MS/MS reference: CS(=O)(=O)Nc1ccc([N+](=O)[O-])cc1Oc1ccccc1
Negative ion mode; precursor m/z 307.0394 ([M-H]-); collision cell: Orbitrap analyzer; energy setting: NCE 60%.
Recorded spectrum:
- high [30-100%]: 122.024; 63.962; 78.985; 142.065; 45.993; 198.055; 170.060
- mid [5-30%]: 229.061
